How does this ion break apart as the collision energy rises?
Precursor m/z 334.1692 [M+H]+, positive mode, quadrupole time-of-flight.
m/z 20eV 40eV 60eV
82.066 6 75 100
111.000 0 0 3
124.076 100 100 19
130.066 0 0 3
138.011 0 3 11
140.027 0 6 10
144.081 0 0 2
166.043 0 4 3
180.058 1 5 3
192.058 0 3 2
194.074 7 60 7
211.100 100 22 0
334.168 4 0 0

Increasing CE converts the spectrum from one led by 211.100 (C11H16ClN2+) to one led by 82.066 (C5H8N+).
Q: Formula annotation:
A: C18H24ClN3O
Q: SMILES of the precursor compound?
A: Cc1noc(C)c1C(C)NCC1CCN(c2ccccc2Cl)C1
